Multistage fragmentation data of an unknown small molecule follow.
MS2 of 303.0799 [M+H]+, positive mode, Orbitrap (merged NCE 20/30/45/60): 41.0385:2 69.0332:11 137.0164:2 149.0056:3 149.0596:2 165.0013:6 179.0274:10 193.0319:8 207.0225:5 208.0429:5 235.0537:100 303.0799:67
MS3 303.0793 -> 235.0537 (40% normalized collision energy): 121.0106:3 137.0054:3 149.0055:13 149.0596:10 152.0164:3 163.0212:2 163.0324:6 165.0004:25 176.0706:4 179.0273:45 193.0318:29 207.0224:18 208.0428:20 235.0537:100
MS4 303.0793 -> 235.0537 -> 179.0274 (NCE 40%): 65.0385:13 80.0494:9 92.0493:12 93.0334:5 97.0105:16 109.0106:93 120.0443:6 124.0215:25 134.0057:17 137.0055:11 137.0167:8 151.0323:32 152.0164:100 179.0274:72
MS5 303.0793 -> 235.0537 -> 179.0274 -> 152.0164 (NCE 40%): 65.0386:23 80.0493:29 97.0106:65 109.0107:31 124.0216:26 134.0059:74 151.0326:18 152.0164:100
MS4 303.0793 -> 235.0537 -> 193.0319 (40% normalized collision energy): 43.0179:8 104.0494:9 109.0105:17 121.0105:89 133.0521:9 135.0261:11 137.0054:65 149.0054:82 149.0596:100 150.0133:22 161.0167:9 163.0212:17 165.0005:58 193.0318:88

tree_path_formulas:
C15H15N2O3S+ -(C4H4O)-> C11H11N2O2S+ -(C3H4O)-> C8H7N2OS+ -(CHN)-> C7H6NOS+
C15H15N2O3S+ -(C4H4O)-> C11H11N2O2S+ -(CH2N2)-> C10H9O2S+
1. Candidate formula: C15H14N2O3S
2. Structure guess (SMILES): O1CCOc2ccc(-c3csc(NC(=O)C4CC4)n3)cc21
